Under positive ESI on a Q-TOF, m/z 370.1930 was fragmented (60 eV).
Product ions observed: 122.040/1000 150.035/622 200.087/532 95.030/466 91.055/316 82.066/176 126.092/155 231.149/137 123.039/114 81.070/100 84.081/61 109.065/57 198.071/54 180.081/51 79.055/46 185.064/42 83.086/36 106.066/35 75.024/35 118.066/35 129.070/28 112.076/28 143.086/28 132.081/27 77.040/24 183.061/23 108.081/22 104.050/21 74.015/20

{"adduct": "[M+H]+", "neutral_mass": "369.1853", "formula": "C21H24FN3O2", "rdbe": "11", "groups": "amide; tertiary amine; benzene ring; piperidine; aryl fluoride", "smiles": "NC(=O)CC1CCN(C(C(=O)Nc2ccc(F)cc2)c2ccccc2)CC1", "name": "2-[4-(carbamoylmethyl)piperidin-1-yl]-N-(4-fluorophenyl)-2-phenylacetamide"}
